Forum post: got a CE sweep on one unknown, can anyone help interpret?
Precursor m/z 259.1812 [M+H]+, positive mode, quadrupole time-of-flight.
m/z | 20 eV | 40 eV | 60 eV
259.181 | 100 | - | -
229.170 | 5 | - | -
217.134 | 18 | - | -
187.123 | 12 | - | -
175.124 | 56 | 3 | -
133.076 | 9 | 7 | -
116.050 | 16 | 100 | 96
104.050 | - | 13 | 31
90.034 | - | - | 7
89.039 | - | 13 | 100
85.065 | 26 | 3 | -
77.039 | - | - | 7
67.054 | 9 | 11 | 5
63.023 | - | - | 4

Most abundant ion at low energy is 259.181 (C16H23N2O+); at high energy it is 89.039 (C7H5+).
formula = C16H22N2O
smiles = CC(C)N(Cc1ccc(C#N)cc1)C1CCOCC1
